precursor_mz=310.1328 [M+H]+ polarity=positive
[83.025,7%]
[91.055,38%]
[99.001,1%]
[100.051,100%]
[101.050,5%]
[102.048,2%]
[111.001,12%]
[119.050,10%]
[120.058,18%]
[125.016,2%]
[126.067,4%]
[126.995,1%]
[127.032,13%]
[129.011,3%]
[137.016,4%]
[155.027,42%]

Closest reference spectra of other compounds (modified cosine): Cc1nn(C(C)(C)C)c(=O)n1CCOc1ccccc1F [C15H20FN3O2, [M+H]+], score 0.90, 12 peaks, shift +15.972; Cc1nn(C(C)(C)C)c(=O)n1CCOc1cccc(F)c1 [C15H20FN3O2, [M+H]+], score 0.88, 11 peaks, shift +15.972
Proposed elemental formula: C15H20ClN3O2
Write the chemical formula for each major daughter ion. 155.027 C8H8ClO+, 100.051 C3H6N3O+, 91.055 C7H7+
What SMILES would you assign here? Cc1nn(C(C)(C)C)c(=O)n1CCOc1ccccc1Cl
Instrument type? Bruker timsTOF Pro 2
Which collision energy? 40 eV
Collision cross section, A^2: 169.9
